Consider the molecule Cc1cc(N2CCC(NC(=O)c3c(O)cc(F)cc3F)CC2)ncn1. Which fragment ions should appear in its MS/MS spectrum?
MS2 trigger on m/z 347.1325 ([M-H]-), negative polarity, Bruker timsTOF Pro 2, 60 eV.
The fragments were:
129.0159 100 C6H3F2O-
89.0027 79 C6HO-
109.0089 17
CCS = 185.1
